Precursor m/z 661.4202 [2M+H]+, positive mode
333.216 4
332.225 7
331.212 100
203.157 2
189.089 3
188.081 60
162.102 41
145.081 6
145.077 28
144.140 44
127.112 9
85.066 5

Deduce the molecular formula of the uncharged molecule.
C18H26N4O2
Note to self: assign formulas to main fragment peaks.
331.212 C18H27N4O2+, 188.081 C10H10N3O+, 162.102 C9H12N3+, 145.077 C9H9N2+, 144.140 C8H18NO+, 127.112 C8H15O+, 85.066 C5H9O+
Total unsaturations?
8
Structure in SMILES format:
Cc1cccc2[nH]c(CNC(=O)NCCCC3CCCCO3)nc12
Instrument:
Bruker timsTOF Pro 2
Energy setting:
20/40/60 eV combined
CCS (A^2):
262.0
